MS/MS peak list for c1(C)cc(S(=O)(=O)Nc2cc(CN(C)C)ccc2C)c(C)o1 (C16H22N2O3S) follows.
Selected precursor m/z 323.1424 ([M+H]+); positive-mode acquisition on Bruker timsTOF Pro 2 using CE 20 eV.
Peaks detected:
278.0851:100[C14H16NO3S+] 323.1428:72[C16H23N2O3S+] 214.1232:49 172.1126:41 121.0888:27[C8H11N+] 196.1125:13 280.0833:8 260.0741:6[C14H14NO2S+]
Collision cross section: 178.2
